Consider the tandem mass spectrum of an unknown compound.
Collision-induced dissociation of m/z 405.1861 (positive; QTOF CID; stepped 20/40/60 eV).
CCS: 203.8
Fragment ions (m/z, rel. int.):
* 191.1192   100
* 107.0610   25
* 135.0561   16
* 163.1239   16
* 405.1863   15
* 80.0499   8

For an [M+H]+ ion, the uncharged species has mass 405.1861 - 1.0073 = 404.1788 Da.
Elemental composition C21H26ClFN4O (+2.2 ppm, RDBE 10), picked from 127 formulas within 10 ppm.
Identify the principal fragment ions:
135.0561 C7H7N2O+, loss of C14H20ClFN2
80.0499 C5H6N+, loss of C16H21ClFN3O
Q: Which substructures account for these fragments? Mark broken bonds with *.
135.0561 *C(=O)c1cnn(*)c1C1CC1
Candidate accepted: c1(Cl)ccc(N2CCC(NC(=O)c3cnn(CC(C)C)c3C3CC3)C2)cc1F, C21H26ClFN4O.
